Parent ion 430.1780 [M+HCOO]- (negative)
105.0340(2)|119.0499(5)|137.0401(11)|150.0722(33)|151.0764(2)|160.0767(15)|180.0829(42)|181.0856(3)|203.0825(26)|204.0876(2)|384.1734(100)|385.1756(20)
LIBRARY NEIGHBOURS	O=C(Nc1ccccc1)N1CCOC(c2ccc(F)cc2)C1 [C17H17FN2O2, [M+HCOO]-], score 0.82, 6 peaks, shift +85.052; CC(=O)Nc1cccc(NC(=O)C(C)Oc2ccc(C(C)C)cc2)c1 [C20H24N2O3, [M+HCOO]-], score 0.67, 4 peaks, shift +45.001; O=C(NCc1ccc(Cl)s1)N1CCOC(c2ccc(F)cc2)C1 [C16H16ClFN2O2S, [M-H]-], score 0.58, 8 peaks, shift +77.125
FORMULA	C21H24FN3O3
FRAGMENTS	384.1734 C21H23FN3O3-; 180.0829 C10H11FNO-; 150.0722 C9H9FN-
RDBE	11
SMILES	O=C(NCc1ccnc(OCC2CC2)c1)N1CCOC(c2ccc(F)cc2)C1
INSTRUMENT	Bruker timsTOF Pro 2
COLLISION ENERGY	20/40/60 eV combined
CCS	207.1
